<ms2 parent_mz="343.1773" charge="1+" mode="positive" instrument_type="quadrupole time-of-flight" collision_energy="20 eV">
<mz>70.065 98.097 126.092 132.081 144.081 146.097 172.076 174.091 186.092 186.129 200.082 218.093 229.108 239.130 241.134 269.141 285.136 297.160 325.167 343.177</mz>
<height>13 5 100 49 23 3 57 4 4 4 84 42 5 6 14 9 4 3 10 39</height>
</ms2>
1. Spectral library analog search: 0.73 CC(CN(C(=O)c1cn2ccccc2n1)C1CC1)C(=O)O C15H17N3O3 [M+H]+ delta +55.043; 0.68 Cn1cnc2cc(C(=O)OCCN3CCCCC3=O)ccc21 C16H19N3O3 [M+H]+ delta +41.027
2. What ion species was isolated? [M+H]+
3. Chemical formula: C18H22N4O3
4. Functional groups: carboxylic acid; amide; benzene ring
5. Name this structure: 3-{N-cyclopropyl-1-[5-methyl-1-(4-methylphenyl)-1H-1,2,3-triazol-4-yl]formamido}-2-methylpropanoic acid
6. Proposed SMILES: Cc1ccc(-n2nnc(C(=O)N(CC(C)C(=O)O)C3CC3)c2C)cc1
